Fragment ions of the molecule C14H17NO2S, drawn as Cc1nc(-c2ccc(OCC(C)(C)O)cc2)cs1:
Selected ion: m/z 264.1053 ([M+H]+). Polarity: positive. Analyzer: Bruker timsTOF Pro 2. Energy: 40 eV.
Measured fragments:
mass/charge: 77.039,89.039,107.049,118.042,121.011,123.027,133.011,149.006,150.014,151.022,162.038,172.088,174.038,190.033,192.048,204.049,230.064,246.094,264.107
norm. int.: 5,5,42,5,37,27,47,10,9,49,55,4,14,50,100,5,13,7,4
annotation: C6H5+,C7H5+,C7H7O+,-,-,-,-,-,-,-,C9H8NS+,-,C10H8NS+,C10H8NOS+,C10H10NOS+,C11H10NOS+,C13H12NOS+,C14H16NOS+,C14H18NO2S+
